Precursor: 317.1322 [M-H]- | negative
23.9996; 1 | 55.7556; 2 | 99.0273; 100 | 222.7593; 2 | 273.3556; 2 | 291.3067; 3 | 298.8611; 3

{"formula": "C17H22N2O2S", "precursor_ion": "C17H21N2O2S-", "rdbe": "8", "smiles": "Cc1ccc(CC(CO)NC(=O)c2scnc2C(C)C)cc1", "instrument": "Bruker timsTOF Pro 2", "collision_energy": "40 eV", "ccs": "200.3"}
